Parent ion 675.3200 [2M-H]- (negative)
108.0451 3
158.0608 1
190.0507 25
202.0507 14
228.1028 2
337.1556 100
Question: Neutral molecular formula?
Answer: C20H22N2O3
Question: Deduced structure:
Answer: CC(C)c1cccc(N2CC(C(=O)Nc3ccccc3O)CC2=O)c1
Question: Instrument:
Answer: Bruker timsTOF Pro 2
Question: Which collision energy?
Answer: 40 eV
Question: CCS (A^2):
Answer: 247.7
